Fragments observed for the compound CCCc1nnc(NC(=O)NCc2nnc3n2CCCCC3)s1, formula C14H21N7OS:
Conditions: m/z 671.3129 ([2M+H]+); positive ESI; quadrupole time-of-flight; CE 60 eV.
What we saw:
mz,intensity
150.103,5
167.129,9
179.119,13
193.109,100
Collision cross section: 262.4
